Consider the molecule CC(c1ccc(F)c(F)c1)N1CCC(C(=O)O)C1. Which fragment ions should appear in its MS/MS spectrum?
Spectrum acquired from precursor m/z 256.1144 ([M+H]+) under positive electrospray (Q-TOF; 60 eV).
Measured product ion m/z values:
strong (>30%): 75.023 101.039
medium (5-30%): 74.015 91.054 95.030 115.036 119.029 121.045 139.036 141.052
weak (<5%): 69.034 70.065 98.060 99.023 113.020
